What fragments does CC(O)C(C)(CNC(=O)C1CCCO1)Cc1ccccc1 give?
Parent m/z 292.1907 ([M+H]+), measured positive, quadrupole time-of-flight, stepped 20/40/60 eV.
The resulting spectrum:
- > 30 %: 71.0500 [C4H7O+],91.0550 [C7H7+],116.0712 [C5H10NO2+],117.0708 [C9H9+],128.0708 [C6H10NO2+],159.1175 [C12H15+],274.1809 [C17H24NO2+]
- 5–30 %: 100.0766 [C5H10NO+],115.0545 [C9H7+],131.0861 [C10H11+],176.1444 [C12H18N+],292.1914 [C17H26NO3+]
- ≤ 5 %: 105.0708,119.0874 [C9H11+]
